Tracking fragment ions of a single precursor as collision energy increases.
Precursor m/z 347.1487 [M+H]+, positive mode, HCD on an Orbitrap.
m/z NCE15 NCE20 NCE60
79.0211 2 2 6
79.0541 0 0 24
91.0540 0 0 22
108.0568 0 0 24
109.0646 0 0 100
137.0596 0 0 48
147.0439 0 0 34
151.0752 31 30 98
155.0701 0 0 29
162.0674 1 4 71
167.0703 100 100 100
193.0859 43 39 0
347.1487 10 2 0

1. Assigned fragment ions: 193.0859 C11H13O3+; 167.0703 C9H11O3+; 162.0674 C10H10O2+; 155.0701 C8H11O3+; 151.0752 C9H11O2+; 147.0439 C9H7O2+; 137.0596 C8H9O2+; 109.0646 C7H9O+
2. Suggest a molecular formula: C19H22O6
3. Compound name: Catechin tetramethylether
4. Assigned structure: COc1cc(OC)c2c(c1)OC(c1ccc(OC)c(OC)c1)C(O)C2
